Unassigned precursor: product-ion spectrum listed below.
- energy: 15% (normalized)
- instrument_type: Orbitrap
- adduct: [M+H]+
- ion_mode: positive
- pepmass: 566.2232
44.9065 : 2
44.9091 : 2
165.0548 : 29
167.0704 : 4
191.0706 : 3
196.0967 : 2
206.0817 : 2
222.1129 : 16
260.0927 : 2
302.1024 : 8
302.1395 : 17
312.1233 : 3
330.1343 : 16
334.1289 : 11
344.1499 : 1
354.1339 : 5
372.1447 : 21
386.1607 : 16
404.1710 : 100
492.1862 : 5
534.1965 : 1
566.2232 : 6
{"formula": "C27H35NO12", "np_class": "Alkaloids; Tyrosine alkaloids; Terpenoid tetrahydroisoquinoline alkaloids", "smiles": "C=CC1C(OC2OC(CO)C(O)C(O)C2O)OC=C(C(=O)OC)C1CC1c2cc(O)c(O)cc2CCN1C(C)=O", "name": "Ipecoside", "reported_from": "Carapichea ipecacuanha, Psychotria borucana"}
